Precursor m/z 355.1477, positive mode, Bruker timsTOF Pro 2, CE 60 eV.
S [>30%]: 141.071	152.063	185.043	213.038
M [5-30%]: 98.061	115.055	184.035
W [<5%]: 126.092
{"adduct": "[M+H]+", "formula": "C20H22N2O2S", "smiles": "O=C(NCCCN1CCCC1=O)c1cc2c(s1)-c1ccccc1CC2", "name": "N-[3-(2-oxopyrrolidin-1-yl)propyl]-4H,5H-naphtho[1,2-b]thiophene-2-carboxamide"}
